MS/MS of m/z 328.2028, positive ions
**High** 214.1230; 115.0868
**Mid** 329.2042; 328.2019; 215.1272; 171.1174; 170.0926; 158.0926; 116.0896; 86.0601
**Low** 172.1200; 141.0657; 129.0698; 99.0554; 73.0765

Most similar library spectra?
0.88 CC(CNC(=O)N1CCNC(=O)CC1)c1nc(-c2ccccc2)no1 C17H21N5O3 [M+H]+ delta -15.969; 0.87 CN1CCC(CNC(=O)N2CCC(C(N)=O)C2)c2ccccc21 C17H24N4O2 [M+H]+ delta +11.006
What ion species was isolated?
[M+H]+
Proposed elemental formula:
C19H25N3O2
Connectivity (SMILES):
O=C1CCN(C(=O)NCC2CC23CCCc2ccccc23)CCN1
Instrument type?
Bruker timsTOF Pro 2
Collision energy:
20 eV
CCS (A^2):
175.1
